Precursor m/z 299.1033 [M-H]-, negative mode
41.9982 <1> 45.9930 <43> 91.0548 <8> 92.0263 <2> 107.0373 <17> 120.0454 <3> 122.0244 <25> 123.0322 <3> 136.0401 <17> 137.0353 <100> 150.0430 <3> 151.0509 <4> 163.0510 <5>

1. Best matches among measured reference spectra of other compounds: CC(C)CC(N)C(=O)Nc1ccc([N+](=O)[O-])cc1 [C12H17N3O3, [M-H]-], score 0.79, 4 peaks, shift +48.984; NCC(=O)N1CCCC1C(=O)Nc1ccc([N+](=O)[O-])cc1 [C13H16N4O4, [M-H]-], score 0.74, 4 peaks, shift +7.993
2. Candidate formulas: C16H16N2O4 (-1.4 ppm), C9H13FN8O3 (+3.7 ppm), C16H19ClF2O (+4.4 ppm), C7H15F3N8S (+4.4 ppm), C10H22Cl2N4O2 (-4.7 ppm); 20 CHNOPSFCl formulas within 5 ppm
3. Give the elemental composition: C16H16N2O4
4. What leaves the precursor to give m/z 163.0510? C8H8O2
5. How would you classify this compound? Benzene and substituted derivatives / Benzoic acids and derivatives
6. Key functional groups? carboxylic acid; aniline nitrogen; nitro; benzene ring
7. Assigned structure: O=C(O)c1cc([N+](=O)[O-])ccc1NCCCc1ccccc1
8. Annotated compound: NPPB
9. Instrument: Orbitrap ID-X
10. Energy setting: NCE 60%
